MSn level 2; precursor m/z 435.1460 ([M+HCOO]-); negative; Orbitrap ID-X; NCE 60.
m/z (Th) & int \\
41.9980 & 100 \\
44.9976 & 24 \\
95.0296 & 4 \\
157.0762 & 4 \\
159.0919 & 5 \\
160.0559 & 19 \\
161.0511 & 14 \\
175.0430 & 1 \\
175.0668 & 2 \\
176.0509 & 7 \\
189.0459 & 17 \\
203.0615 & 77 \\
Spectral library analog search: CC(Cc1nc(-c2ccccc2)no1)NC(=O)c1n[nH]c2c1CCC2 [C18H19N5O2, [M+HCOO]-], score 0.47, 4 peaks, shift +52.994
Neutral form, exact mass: 390.1492
Formula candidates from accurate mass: C22H19FN4O2 (-3.6 ppm), C11H23N10O2PS (+3.6 ppm), C14H28F2N2O4S2 (+5.0 ppm); 66 CHNOPSFCl formulas within 5 ppm
Proposed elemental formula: C22H19FN4O2
Note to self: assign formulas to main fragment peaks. 161.0511 C9H6FN2-, 159.0919 C10H11N2-, 41.9980 CNO-
Which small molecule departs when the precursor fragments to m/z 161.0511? C14H14N2O4
Indicative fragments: 41.9980 = cyanate
In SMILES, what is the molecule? O=C(Cn1cnc(-c2ccc(F)cc2)cc1=O)NCCc1c[nH]c2ccccc12
